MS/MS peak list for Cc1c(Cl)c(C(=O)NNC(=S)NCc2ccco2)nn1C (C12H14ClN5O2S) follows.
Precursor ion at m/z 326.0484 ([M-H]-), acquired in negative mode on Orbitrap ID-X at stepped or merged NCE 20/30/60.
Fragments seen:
strong (>30%): 187.0382 211.0256 326.0474
medium (5-30%): 57.0088 57.9751 71.9781 153.0119 228.9945 292.0596
weak (<5%): 197.0226
